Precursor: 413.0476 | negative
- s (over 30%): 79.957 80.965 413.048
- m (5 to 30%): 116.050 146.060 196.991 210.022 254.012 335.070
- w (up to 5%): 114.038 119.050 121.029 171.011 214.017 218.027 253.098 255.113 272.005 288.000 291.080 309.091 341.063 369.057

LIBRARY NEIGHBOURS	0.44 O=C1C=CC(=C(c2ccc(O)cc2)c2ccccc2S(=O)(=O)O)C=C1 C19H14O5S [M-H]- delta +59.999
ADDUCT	[M-H]-
CANDIDATE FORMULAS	C16H18N2O7S2 (-1.6 ppm), C11H21F2O10PS (-3.0 ppm), C20H10F4N4S (-3.3 ppm), C18H13F3O8 (-3.3 ppm); 140 CHNOPSFCl formulas within 5 ppm
FORMULA	C16H18N2O7S2
FRAGMENTS	254.012 C10H8NO5S-; 80.965 HO3S-; 79.957 O3S-
DIAGNOSTIC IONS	79.957 = SO3 radical anion
CLASS	Carboxylic acids and derivatives / Amino acids, peptides, and analogues
GROUPS	carboxylic acid, amide, lactam, sulfonic acid, thioether, benzene ring
NAME	Sulbenicillin
SMILES	O=S(=O)(O)C(C(=O)NC1C(=O)N2C1SC(C)(C)C2C(=O)O)c1ccccc1
INSTRUMENT	Orbitrap ID-X
COLLISION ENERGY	NCE 20/30/60 merged
